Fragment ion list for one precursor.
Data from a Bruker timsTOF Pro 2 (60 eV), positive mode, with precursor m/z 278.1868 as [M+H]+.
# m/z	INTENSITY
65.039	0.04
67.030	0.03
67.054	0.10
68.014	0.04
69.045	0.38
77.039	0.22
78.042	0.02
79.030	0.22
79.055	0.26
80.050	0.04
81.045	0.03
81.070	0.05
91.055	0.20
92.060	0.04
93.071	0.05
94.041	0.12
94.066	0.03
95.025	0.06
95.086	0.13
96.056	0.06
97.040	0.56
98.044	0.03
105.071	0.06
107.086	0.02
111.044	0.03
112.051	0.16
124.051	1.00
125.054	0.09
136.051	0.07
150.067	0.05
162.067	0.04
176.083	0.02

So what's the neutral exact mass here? 277.1790
Parent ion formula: C15H24N3O2+
Major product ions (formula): 124.051 C5H6N3O+, 97.040 C4H5N2O+, 95.086 C7H11+, 91.055 C7H7+, 79.055 C6H7+, 79.030 C4H3N2+, 77.039 C6H5+, 69.045 C3H5N2+
What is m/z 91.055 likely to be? C7H7+
Lost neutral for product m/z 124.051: C10H18O
Give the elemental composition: C15H23N3O2
Q: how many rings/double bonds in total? 6
What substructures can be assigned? alcohol, aniline nitrogen, pyrrolidine
SMILES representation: CCCOc1nccnc1N1CC2CCC(O)CC2C1
Annotated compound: rac-(3aR,5R,7aS)-2-(3-propoxypyrazin-2-yl)-octahydro-1H-isoindol-5-ol
